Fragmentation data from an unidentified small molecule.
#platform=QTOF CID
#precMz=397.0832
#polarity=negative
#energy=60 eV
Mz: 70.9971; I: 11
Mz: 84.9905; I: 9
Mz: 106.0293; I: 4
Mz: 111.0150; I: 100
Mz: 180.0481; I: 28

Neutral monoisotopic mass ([M-H]-): 397.0832 + 1.0073 = 398.0905 Da
Taking C18H17F3N2O3S from the 223 candidates at 10 ppm (-1.8 ppm error, RDBE 10).
Diagnostic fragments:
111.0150 C5H5NS-, loss of C13H11F3NO3
84.9905 CF3O-, loss of C17H16N2O2S
Fragmentation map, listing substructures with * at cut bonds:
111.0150 *Nc1cc(C)c(*)s1
84.9905 *OC(F)(F)F
Correct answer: C(F)(F)(F)Oc1ccc(CNC(=O)c2sc(NC(=O)C3CC3)cc2C)cc1 with formula C18H17F3N2O3S
